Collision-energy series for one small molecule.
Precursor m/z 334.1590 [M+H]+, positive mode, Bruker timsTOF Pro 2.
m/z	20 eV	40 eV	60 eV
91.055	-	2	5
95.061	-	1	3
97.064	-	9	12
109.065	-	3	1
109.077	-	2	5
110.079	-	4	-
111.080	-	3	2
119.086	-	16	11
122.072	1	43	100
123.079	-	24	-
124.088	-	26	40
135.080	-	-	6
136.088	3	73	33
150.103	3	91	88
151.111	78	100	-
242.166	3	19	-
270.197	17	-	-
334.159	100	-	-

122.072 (C6H8N3+) becomes the base peak at high energy, while 334.159 (C17H24N3O2S+) holds that role at low energy.
FORMULA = C17H23N3O2S
NAME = 3-cyclobutyl-5-{[(2,5-dimethylphenyl)methanesulfonyl]methyl}-4-methyl-4H-1,2,4-triazole
SMILES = Cc1ccc(C)c(CS(=O)(=O)Cc2nnc(C3CCC3)n2C)c1
